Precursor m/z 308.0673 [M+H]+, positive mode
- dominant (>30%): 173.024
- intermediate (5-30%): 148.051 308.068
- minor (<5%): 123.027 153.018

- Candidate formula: C14H11F2N3OS
- Annotate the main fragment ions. 173.024 C8H7F2S+, 148.051 C7H6N3O+, 123.027 C7H7S+
- Interpret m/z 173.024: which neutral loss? C6H5N3O
- Structure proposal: O=c1n(Cc2ccc(SC(F)F)cc2)nc2ccccn12
- Exam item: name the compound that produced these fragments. 2-({4-[(difluoromethyl)sulfanyl]phenyl}methyl)-2H,3H-[1,2,4]triazolo[4,3-a]pyridin-3-one
- Which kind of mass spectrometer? Bruker timsTOF Pro 2
- Collision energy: 20 eV
